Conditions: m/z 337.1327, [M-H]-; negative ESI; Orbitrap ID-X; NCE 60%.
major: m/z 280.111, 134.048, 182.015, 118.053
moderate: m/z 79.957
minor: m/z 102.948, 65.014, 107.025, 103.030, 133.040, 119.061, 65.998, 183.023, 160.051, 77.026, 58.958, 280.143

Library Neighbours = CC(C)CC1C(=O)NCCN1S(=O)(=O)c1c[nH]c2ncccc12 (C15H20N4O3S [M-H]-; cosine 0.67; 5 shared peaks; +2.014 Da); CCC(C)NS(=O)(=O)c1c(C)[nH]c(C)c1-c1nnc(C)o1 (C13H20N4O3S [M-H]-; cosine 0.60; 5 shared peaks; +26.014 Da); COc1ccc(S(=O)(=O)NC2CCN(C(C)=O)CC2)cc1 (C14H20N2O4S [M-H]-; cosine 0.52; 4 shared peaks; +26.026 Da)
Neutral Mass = 338.1413
Formula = C15H22N4O3S
Fragments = 182.015 C7H6N2O2S-, 79.957 O3S-, 65.014 C3HN2-
Smiles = c1(-c2c(C)[nH]c(C)c2S(=O)(=O)N2CCCC(C)C2)nnc(C)o1
